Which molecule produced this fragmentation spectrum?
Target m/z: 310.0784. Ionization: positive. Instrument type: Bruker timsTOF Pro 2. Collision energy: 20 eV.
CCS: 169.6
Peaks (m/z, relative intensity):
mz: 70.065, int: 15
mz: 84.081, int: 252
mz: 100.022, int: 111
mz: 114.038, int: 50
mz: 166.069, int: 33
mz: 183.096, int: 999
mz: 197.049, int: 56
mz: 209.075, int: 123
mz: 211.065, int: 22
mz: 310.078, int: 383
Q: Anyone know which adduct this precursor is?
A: [M+H]+
Q: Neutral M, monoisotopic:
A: 309.0703
Q: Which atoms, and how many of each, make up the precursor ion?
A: C14H17ClN3OS+
Q: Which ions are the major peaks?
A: 209.075 C10H13N2OS+, 197.049 C9H10ClN2O+, 183.096 C9H15N2S+, 166.069 C9H12NS+, 114.038 C5H8NS+, 100.022 C4H6NS+, 84.081 C5H10N+
Q: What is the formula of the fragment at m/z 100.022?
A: C4H6NS+
Q: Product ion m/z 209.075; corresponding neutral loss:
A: C4H4ClN
Q: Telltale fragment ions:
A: 84.081 = tetrahydropyridinium (piperidine type)
Q: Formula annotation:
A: C14H16ClN3OS
Q: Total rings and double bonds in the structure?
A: 8
Q: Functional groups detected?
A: amide; piperidine; thiazole; aryl chloride
Q: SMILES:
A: Cc1csc(C2CCCCN2C(=O)c2cc(Cl)c[nH]2)n1
